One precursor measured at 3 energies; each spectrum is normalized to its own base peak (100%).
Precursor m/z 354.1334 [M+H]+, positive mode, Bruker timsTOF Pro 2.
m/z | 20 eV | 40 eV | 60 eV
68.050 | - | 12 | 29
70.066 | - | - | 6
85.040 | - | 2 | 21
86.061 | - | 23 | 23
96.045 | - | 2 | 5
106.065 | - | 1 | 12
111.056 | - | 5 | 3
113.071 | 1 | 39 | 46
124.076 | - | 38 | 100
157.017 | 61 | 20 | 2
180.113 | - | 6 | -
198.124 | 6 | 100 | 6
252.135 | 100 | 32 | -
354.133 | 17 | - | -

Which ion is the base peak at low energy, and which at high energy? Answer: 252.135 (C12H18N3O3+) and 124.076 (C7H10NO+), respectively.
Formula: C15H20ClN5O3
Smiles: CCn1cc(OC2CN(C(=O)CCn3cc(Cl)cn3)CC2O)cn1
